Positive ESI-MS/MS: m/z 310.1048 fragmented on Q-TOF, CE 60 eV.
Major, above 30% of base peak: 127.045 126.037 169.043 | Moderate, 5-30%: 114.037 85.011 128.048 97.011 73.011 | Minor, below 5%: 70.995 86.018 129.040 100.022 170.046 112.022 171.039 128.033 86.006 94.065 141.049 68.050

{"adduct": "[M+H]+", "formula": "C14H19N3OS2", "name": "1-[(2,4-dimethyl-1,3-thiazol-5-yl)methyl]-3-[1-(thiophen-3-yl)propan-2-yl]urea", "smiles": "Cc1nc(C)c(CNC(=O)NC(C)Cc2ccsc2)s1"}
